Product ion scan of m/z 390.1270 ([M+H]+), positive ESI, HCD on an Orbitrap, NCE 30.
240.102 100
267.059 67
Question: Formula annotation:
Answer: C22H19N3O2S
Question: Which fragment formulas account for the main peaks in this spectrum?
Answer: 267.059 C15H11N2OS+
Question: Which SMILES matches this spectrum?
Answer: COc1ccccc1-c1nc(=Nc2ccccc2)sn1-c1ccccc1OC
